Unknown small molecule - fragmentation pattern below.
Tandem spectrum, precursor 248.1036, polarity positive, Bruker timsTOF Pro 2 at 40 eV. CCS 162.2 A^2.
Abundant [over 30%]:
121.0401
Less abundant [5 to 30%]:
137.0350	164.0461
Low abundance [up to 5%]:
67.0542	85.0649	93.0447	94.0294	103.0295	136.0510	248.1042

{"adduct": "[M+H]+", "fragments": "164.0461 C7H6N3O2+, 137.0350 C6H5N2O2+, 121.0401 C6H5N2O+, 93.0447 C5H5N2+", "formula": "C12H13N3O3", "rdbe": "8", "groups": "phenol; pyridine", "smiles": "Oc1cncc(-c2noc(C3CCCCO3)n2)c1"}
